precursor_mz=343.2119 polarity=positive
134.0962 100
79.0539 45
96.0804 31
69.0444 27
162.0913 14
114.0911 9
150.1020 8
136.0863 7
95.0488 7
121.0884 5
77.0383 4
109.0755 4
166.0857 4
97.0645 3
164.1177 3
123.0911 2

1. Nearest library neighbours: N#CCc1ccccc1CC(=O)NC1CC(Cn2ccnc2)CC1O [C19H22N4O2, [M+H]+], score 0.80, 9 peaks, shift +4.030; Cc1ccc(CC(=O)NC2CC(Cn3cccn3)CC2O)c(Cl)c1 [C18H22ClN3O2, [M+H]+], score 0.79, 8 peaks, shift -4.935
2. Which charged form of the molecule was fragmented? [M+H]+
3. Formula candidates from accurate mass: C16H30ClF3N2 (-1.0 ppm), C12H23FN10O (+1.7 ppm), C15H31FO7 (-2.2 ppm), C19H26N4O2 (-2.8 ppm), C12H31FN6S2 (+3.1 ppm); 18 CHNOPSFCl formulas within 5 ppm
4. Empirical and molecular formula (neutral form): C19H26N4O2
5. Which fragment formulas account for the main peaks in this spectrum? 162.0913 C10H12NO+; 134.0962 C9H12N+; 96.0804 C6H10N+; 79.0539 C6H7+; 69.0444 C3H5N2+
6. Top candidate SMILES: Cc1cc(CCC(=O)NC2CC(Cn3cccn3)CC2O)cc(C)n1
7. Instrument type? Orbitrap ID-X
8. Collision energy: NCE 60%
